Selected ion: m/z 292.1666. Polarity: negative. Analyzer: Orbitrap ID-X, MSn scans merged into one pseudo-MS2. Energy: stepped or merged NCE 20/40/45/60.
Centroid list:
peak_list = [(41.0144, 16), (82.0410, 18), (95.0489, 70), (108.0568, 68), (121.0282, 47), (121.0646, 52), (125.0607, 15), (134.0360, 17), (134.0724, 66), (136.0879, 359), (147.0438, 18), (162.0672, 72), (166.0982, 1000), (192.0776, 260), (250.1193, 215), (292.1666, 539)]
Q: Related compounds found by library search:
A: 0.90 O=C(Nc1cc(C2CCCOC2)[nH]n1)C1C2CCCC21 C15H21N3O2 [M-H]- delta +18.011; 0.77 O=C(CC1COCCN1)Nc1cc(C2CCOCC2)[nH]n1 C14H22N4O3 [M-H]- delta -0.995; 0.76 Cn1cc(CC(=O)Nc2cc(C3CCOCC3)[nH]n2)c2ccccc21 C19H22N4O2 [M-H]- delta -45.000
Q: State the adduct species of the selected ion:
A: [M-H]-
Q: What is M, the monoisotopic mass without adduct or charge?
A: 293.1739
Q: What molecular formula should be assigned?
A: C15H23N3O3
Q: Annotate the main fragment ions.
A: 250.1193 C12H16N3O3-; 192.0776 C9H10N3O2-; 166.0982 C8H12N3O-; 162.0672 C8H8N3O-; 136.0879 C7H10N3-
Q: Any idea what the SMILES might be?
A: CC1CC(C)C(C(=O)Nc2cc(C3CCCOC3)[nH]n2)O1
